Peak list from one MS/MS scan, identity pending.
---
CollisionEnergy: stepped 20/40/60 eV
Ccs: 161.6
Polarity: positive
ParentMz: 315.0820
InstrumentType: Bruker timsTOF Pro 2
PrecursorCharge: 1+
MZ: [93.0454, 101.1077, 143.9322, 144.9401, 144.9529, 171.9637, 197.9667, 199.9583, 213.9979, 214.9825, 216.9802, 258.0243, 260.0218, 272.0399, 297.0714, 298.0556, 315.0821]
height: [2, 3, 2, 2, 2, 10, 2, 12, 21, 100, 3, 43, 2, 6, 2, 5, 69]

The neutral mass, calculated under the [M+H]+ assumption, is 315.0820 - 1.0073 = 314.0747 Da.
The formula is C12H19BrN4O (+1.6 ppm, RDBE 5).
Product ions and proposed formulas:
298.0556 C12H17BrN3O+, loss of ammonia (H3N)
272.0399 C10H15BrN3O+, loss of C2H5N
258.0243 C9H13BrN3O+, loss of C3H7N
214.9825 C7H8BrN2O+, loss of C5H12N2
213.9979 C7H9BrN3+, loss of C5H11NO
199.9583 C6H5BrN2O+, loss of C6H15N2
171.9637 C5H5BrN2+, loss of C7H15N2O
Which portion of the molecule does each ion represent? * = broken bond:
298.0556 *CCN(C(=O)c1[nH]nc(C(C)C)c1Br)C(C)C*
214.9825 *C(=O)c1[nH]nc(C(C)C)c1Br
The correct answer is 1-[4-bromo-3-(propan-2-yl)-1H-pyrazole-5-carbonyl]-2-methylpiperazine, C12H19BrN4O, SMILES CC(C)c1n[nH]c(C(=O)N2CCNCC2C)c1Br.
